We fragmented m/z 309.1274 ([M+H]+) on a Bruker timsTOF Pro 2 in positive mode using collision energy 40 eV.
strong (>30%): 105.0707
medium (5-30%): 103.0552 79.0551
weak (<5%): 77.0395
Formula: C15H20N2O3S
Smiles: Cc1cccc(CS(=O)(=O)Cc2noc(CC(C)C)n2)c1
